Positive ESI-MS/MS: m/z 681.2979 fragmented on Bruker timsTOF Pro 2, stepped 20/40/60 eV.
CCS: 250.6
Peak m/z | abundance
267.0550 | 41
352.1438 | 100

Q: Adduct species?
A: [2M+Na]+
Q: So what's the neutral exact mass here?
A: 329.1540
Q: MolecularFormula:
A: C18H20FN3O2
Q: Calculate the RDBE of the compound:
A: 10
